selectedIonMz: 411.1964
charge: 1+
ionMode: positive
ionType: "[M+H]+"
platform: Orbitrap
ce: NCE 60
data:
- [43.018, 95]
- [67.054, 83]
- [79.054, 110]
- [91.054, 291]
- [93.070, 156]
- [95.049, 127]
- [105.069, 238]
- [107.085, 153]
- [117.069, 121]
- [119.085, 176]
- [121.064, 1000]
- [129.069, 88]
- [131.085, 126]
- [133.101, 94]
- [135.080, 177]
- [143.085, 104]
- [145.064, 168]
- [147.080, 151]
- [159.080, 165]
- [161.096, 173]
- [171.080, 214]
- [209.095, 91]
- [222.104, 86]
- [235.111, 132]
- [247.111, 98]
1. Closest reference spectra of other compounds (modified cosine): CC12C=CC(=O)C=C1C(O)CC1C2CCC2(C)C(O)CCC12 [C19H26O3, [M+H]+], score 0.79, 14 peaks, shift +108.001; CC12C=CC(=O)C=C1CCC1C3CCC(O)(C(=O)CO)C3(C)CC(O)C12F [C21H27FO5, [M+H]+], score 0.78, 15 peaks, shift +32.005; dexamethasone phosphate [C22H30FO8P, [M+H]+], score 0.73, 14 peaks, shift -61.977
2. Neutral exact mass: 410.1905
3. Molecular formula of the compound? C22H28F2O5
4. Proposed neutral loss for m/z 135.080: C13H18F2O4
5. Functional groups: ketone, alcohol, steroid-type tetracycle
6. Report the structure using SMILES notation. CC1CC2C3CC(F)C4=CC(=O)C=CC4(C)C3(F)C(O)CC2(C)C1(O)C(=O)CO
